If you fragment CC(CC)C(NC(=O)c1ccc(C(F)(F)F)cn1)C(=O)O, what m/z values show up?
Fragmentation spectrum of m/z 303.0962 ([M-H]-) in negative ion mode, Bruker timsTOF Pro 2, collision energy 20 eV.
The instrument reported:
pk 128.0311 2 = C6H4F2N- / pk 146.0224 52 = C6H3F3N- / pk 161.0322 3 = C6H4F3N2- / pk 174.0407 52 = C7H5F3N2- / pk 211.1046 5 = C11H13F2N2- / pk 231.1117 98 = C11H14F3N2- / pk 239.0997 2 = C12H13F2N2O- / pk 259.1064 100 = C12H14F3N2O- / pk 303.0956 8 = C13H14F3N2O3-.
CCS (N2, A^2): 182.4
